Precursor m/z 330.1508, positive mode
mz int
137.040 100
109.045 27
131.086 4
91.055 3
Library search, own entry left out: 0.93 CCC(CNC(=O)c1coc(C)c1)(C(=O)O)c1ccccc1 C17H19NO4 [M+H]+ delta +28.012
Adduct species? [M+H]+
MolecularFormula: C19H20FNO3
The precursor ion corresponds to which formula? C19H21FNO3+
Note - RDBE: 10
Assigned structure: CCC(CNC(=O)c1cccc(F)c1C)(C(=O)O)c1ccccc1
What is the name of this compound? 2-{[(3-fluoro-2-methylphenyl)formamido]methyl}-2-phenylbutanoic acid
Instrument: Bruker timsTOF Pro 2
Which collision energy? 40 eV
Collision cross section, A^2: 173.4
